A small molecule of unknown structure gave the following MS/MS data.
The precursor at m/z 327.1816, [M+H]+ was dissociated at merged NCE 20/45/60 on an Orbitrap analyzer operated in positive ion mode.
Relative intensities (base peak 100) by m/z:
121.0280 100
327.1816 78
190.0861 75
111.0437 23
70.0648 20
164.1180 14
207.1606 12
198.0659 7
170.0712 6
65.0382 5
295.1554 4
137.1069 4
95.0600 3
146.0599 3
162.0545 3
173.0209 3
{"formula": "C18H22N4O2", "smiles": "c1cc(N2CCN(C(=O)c3cccc(O)c3)CC2)nc(C(C)C)n1"}
